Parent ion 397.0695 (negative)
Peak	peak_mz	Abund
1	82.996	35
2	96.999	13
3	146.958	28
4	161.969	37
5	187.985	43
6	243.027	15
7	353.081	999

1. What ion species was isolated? [M-H]-
2. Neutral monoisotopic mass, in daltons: 398.0770
3. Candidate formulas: C17H19FN2O4S2 (-0.6 ppm), C13H7F5N10 (-1.9 ppm), C15H20ClFO9 (-3.0 ppm), C13H18F3N4O3PS (-5.4 ppm), C11H18N4O10S (+6.1 ppm); 230 CHNOPSFCl formulas within 10 ppm
4. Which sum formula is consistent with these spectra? C17H19FN2O4S2
5. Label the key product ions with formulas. 353.081 C16H18FN2O2S2-, 187.985 C6H6NO2S2-, 161.969 C4H4NO2S2-
6. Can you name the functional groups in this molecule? carboxylic acid, tertiary amine, sulfonamide, benzene ring, piperidine, thiophene, aryl fluoride
7. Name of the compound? 2-(4-fluorophenyl)-2-[4-(thiophene-2-sulfonamido)piperidin-1-yl]acetic acid
8. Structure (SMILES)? O=C(O)C(c1ccc(F)cc1)N1CCC(NS(=O)(=O)c2cccs2)CC1
9. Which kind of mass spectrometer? Bruker timsTOF Pro 2
10. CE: 20/40/60 eV combined
11. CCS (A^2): 185.9
